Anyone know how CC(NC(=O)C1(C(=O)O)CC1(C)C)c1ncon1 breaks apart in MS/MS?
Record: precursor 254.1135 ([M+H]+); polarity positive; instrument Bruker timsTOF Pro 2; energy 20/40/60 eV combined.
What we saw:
BIG PEAKS (>30%): 95.0497 [C6H7O+] 208.1087 [C10H14N3O2+] 254.1144 [C11H16N3O4+]
MID-SIZE PEAKS (5-30%): 67.0552 [C5H7+] 113.0601 [C6H9O2+] 114.0667 [C4H8N3O+] 123.0448 [C7H7O2+] 236.1036 [C11H14N3O3+]
